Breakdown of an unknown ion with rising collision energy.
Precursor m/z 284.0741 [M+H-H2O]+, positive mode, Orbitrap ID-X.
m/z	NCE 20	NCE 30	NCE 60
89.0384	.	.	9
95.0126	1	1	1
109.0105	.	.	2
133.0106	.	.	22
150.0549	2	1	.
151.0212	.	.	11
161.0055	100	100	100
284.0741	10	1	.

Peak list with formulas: 161.0055 C9H5OS+; 133.0106 C8H5S+. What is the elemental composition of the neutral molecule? C16H15NO3S. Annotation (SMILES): CC(O)(CNC(=O)c1cc2ccccc2s1)c1ccco1. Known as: N-[2-(furan-2-yl)-2-hydroxypropyl]-1-benzothiophene-2-carboxamide.
